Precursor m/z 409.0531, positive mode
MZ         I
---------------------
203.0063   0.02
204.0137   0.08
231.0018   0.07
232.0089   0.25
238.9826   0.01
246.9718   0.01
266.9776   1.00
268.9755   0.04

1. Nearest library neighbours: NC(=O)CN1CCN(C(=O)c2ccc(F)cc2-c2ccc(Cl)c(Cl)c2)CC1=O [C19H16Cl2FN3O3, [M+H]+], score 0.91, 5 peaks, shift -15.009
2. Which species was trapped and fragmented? [M+H]+
3. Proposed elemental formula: C19H15Cl2FN2O3
4. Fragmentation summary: 266.9776 C13H6Cl2FO+, 231.0018 C13H5ClFO+, 204.0137 C12H6ClF+
5. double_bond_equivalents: 12
6. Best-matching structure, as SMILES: O=C(NCCN1C(=O)CCC1=O)c1ccc(F)cc1-c1ccc(Cl)c(Cl)c1
7. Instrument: Bruker timsTOF Pro 2
8. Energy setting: 40 eV
9. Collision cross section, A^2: 192.0
